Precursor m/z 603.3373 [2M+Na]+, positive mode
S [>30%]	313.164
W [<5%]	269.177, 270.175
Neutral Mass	290.1743
Formula	C15H22N4O2
Instrument	Bruker timsTOF Pro 2
Collision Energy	20 eV
Ccs	241.0
